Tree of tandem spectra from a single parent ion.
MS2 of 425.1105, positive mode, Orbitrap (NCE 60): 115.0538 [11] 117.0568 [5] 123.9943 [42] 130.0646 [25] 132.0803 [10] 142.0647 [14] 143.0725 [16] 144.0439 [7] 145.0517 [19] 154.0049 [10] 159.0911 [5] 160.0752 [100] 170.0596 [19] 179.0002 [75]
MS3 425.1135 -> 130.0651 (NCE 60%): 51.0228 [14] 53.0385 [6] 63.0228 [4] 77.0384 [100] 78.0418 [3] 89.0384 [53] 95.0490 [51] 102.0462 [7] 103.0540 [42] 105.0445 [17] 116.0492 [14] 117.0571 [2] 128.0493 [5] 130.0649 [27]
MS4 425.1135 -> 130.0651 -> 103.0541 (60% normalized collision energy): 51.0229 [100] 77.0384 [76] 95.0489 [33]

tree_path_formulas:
C20H18ClN6O3+ -(C11H10ClN5O3)-> C9H8N+ -(CHN)-> C8H7+
How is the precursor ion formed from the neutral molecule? [M+H]+
Which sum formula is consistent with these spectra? C20H17ClN6O3
Q: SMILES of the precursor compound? c1cc(Cl)cc(-n2cnnn2)c1C(=O)NC(Cc1c[nH]c2ccccc12)C(=O)OC
